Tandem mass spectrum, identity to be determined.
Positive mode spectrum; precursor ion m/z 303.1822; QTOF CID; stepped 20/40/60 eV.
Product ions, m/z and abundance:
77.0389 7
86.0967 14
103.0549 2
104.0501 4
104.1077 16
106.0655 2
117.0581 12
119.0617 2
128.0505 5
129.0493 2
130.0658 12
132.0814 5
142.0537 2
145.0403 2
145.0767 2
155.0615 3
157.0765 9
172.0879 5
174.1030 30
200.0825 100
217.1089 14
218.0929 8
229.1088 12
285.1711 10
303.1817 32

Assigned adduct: [M+H]+. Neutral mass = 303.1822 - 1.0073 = 302.1749 Da.
10 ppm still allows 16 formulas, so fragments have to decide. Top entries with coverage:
C8H24ClFN8O +1.2 ppm, 56%
C16H22N4O2 +2.1 ppm, 99%
C11H22F4N4O +6.5 ppm, 62%
C9H19FN10O +7.2 ppm, 92%
C16H22N4O2 explains the most fragment signal, so it is taken as the formula (+2.1 ppm, 8 rings plus double bonds).
Major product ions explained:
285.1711 C16H21N4O+, loss of water (H2O)
229.1088 C12H13N4O+, loss of C4H10O
217.1089 C11H13N4O+, loss of C5H10O
200.0825 C11H10N3O+, loss of C5H13NO
174.1030 C10H12N3+, loss of C6H11NO2
157.0765 C10H9N2+, loss of C6H14N2O2
104.1077 C5H14NO+, loss of C11H9N3O
86.0967 C5H12N+, loss of C11H11N3O2
77.0389 C6H5+, loss of C10H18N4O2; phenyl
Fragment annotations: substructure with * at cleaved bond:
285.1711 *C(CNC(=O)Nc1nn(-c2ccccc2)cc1C)C(C)C
229.1088 *CNC(=O)Nc1nn(-c2ccccc2)cc1C
217.1089 *NC(=O)Nc1nn(-c2ccccc2)cc1C
200.0825 *C(=O)Nc1nn(-c2ccccc2)cc1C
Answer: C16H22N4O2, c1cccc(-n2cc(C)c(NC(=O)NCC(O)C(C)C)n2)c1
